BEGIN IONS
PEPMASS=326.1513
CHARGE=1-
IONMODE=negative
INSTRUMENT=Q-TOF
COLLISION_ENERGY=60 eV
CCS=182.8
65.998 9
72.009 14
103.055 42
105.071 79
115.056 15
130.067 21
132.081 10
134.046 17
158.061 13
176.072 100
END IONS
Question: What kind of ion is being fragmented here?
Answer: [M-H]-
Question: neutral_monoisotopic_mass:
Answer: 327.1583
Question: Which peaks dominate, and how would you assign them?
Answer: 176.072 C10H10NO2-, 158.061 C10H8NO-, 132.081 C9H10N-, 130.067 C9H8N-, 115.056 C9H7-, 105.071 C8H9-, 103.055 C8H7-, 72.009 C2H2NO2-
Question: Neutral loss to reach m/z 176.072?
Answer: C8H10N2O
Question: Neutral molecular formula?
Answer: C18H21N3O3
Question: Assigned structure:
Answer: Cc1nn(C)c(C)c1CC(=O)N1Cc2ccccc2CC1C(=O)O
